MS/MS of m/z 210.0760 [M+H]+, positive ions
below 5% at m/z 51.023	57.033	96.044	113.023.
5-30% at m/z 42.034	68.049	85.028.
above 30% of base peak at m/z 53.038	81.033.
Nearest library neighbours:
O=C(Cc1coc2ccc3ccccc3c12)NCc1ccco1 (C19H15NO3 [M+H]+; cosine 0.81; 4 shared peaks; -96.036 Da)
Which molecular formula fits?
C10H11NO4
Which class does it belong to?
Organoheterocyclic compounds > Pyrrolidines
Enter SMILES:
O=C(O)C1CC(=O)N(Cc2ccco2)C1
MS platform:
Orbitrap ID-X
Energy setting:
60% (normalized)
